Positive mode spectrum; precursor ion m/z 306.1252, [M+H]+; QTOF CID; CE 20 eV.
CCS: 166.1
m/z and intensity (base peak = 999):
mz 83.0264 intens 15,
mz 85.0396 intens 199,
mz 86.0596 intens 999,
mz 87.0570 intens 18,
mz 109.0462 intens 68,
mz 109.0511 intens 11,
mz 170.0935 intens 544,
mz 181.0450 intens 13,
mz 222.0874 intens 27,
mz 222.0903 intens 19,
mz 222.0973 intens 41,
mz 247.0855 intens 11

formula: C15H16FN3O3
smiles: Cc1nnc(C2COCCN2C(=O)Cc2ccc(F)cc2)o1
name: 2-(4-fluorophenyl)-1-[3-(5-methyl-1,3,4-oxadiazol-2-yl)morpholin-4-yl]ethan-1-one
